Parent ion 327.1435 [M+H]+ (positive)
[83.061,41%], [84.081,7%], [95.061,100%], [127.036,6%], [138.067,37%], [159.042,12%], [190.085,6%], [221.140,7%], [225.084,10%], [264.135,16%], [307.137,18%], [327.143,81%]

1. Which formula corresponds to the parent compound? C15H17F3N4O
2. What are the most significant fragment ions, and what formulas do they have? 307.137 C15H17F2N4O+; 225.084 C11H11F2N2O+; 190.085 C9H11F3N+; 159.042 C8H6F3+; 138.067 C6H8N3O+; 95.061 C5H7N2+; 83.061 C4H7N2+
3. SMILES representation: CN(Cc1ccc(C(F)(F)F)cc1)C(=O)NCc1cnn(C)c1
4. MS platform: Bruker timsTOF Pro 2
5. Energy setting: 20 eV
6. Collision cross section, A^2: 168.7
